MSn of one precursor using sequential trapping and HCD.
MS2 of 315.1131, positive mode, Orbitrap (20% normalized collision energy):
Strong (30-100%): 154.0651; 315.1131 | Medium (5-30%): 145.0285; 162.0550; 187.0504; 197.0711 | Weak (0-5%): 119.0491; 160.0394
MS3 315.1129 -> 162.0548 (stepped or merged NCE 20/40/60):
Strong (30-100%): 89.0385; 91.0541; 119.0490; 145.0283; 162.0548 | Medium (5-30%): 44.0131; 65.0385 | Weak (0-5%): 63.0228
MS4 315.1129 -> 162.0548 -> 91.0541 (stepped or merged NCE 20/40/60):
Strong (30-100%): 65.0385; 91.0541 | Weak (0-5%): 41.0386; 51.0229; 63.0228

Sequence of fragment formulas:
C20H15N2O2+ -(C11H7N)-> C9H8NO2+ -(C2HNO2)-> C7H7+
{"adduct": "[M+H]+", "formula": "C20H14N2O2", "smiles": "c1(C(=O)NN=Cc2cccc3ccccc23)cc2ccccc2o1"}
